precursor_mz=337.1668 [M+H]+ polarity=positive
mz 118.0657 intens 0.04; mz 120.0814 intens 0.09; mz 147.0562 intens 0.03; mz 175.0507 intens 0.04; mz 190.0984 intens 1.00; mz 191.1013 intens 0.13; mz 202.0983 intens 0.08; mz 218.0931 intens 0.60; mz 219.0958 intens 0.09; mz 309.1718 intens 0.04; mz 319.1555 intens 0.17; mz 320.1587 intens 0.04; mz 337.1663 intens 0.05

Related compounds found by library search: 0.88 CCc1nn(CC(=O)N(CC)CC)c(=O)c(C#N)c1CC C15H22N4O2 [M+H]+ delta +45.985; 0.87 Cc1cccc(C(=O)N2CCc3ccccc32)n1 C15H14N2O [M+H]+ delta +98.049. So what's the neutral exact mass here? 336.1586. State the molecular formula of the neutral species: C19H20N4O2. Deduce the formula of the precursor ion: C19H21N4O2+. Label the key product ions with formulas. 319.1555 C19H19N4O+; 218.0931 C11H12N3O2+; 190.0984 C10H12N3O+. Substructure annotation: amide; lactam; benzene ring; pyridine; piperazine. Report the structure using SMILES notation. CC1CN(c2ncccc2C(=O)N2CCc3ccccc32)CC(=O)N1. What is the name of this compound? 4-[3-(2,3-dihydro-1H-indole-1-carbonyl)pyridin-2-yl]-6-methylpiperazin-2-one. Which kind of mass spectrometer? Bruker timsTOF Pro 2. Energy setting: 20 eV. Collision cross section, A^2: 180.2.
